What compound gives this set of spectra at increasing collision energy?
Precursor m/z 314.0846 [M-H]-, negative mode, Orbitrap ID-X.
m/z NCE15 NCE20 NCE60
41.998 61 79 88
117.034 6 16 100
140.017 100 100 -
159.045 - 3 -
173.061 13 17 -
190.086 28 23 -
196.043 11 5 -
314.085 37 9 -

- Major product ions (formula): 196.043 C9H10NO2S-, 190.086 C11H12NO2-, 173.061 C11H9O2-, 140.017 C6H6NOS-, 41.998 CNO-
- What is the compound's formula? C17H17NO3S
- Compound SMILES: O=C(Cc1cccs1)NCCC(O)c1cc2ccccc2o1
